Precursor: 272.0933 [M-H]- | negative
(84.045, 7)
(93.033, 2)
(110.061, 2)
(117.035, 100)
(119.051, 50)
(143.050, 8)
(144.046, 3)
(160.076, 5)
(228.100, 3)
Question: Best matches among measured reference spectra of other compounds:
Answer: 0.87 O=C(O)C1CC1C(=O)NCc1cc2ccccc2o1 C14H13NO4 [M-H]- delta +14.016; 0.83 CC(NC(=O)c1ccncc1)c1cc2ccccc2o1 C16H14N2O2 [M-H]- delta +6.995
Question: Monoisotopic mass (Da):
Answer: 273.1001
Question: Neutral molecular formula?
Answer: C15H15NO4
Question: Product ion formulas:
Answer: 143.050 C10H7O-, 119.051 C8H7O-, 117.035 C8H5O-
Question: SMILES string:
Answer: c1cccc2cc(C(C)NC(=O)C3CC3C(=O)O)oc12
Question: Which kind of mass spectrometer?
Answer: Bruker timsTOF Pro 2
Question: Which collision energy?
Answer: 40 eV
Question: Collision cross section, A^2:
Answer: 168.0
